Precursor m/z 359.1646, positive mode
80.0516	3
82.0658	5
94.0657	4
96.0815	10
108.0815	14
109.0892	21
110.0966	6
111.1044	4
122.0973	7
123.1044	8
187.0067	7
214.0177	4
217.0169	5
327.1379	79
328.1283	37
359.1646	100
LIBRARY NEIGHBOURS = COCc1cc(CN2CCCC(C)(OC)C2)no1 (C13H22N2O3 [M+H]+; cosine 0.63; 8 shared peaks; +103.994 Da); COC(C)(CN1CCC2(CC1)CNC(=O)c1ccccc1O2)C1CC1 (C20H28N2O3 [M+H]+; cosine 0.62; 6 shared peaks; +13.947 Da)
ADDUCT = [M+H]+
FORMULA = C16H26N2O5S
FRAGMENTS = 327.1379 C15H23N2O4S+; 187.0067 C7H7O4S+; 123.1044 C8H13N+; 122.0973 C8H12N+; 110.0966 C7H12N+; 109.0892 C7H11N+; 108.0815 C7H10N+; 96.0815 C6H10N+
NEUTRAL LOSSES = CH4O (methanol) to 327.1379
SMILES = CNCCC1CCN(S(=O)(=O)c2c(C)oc(C)c2C(=O)OC)CC1
INSTRUMENT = Bruker timsTOF Pro 2
COLLISION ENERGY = stepped 20/40/60 eV
CCS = 176.7
